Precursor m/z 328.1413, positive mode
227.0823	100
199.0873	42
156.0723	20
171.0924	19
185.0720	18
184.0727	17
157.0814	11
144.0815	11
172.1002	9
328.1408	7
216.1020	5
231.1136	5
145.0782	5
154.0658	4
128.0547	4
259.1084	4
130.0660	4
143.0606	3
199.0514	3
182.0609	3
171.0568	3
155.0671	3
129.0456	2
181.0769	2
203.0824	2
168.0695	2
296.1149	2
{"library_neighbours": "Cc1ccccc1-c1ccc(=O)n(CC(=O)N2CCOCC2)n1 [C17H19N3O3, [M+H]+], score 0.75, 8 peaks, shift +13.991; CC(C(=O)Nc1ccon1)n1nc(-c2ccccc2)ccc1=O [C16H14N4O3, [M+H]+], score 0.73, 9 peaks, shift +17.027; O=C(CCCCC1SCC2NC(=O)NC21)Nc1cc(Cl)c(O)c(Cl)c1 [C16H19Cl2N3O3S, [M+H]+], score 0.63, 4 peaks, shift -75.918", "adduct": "[M+H]+", "formula": "C16H17N5O3", "fragments": "227.0823 C13H11N2O2+, 199.0873 C12H11N2O+, 171.0924 C11H11N2+", "smiles": "COC(=O)c1c(NC(=O)C(C)n2cncn2)c2ccccc2n1C", "instrument": "Bruker timsTOF Pro 2", "collision_energy": "20/40/60 eV combined", "ccs": "180.4"}
